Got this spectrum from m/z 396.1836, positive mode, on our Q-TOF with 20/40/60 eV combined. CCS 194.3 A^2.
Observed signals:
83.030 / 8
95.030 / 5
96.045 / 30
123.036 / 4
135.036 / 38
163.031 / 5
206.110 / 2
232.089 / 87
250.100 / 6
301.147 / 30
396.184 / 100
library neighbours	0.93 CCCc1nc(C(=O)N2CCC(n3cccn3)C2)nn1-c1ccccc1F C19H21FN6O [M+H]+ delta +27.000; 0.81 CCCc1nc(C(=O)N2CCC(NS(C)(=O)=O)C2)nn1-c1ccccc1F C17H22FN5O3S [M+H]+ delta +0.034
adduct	[M+H]+
candidate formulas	C21H22FN5O2 (+1.4 ppm), C21H25N5OS (-4.2 ppm), C19H30N3O2PS (-8.4 ppm); 86 CHNOPSFCl formulas within 10 ppm
formula	C21H22FN5O2
rdbe	13
groups	amide, benzene ring, pyridine, pyrrolidine, aryl fluoride
smiles	CCCc1nc(C(=O)N2CCC(Oc3cccnc3)C2)nn1-c1ccccc1F
